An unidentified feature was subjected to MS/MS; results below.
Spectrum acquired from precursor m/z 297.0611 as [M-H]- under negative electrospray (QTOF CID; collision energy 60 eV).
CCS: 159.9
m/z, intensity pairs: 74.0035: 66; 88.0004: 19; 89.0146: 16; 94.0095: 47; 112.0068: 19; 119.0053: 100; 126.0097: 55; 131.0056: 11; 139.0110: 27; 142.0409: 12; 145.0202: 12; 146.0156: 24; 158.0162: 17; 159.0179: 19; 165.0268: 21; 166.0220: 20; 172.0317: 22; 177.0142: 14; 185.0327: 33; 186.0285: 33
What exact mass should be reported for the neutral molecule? 298.0678. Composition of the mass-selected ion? C12H8F3N4O2-. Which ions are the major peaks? 186.0285 C7H3F3N3-; 185.0327 C8H4F3N2-; 172.0317 C9H3FN3-; 166.0220 C7H2F2N3-; 165.0268 C8H3F2N2-; 159.0179 C6H2F3N2-; 146.0156 C7HFN3-; 139.0110 C6HF2N2-. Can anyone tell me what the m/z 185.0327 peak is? C8H4F3N2-. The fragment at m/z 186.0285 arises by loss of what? C5H5NO2. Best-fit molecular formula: C12H9F3N4O2. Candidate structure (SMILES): CN1C(=O)CC(Nc2ccc(C(F)(F)F)c(C#N)n2)C1=O.
